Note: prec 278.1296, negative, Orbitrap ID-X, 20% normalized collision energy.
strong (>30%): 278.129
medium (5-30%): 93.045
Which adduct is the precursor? [M-H]-
Monoisotopic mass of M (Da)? 279.1372
What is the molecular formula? C17H17N3O
Note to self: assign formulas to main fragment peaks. 93.045 C5H5N2-
What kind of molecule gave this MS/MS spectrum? Indoles and derivatives / N-alkylindoles
Proposed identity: Ramosetron
Best-matching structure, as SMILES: Cn1cc(C(=O)C2CCc3nc[nH]c3C2)c2ccccc21
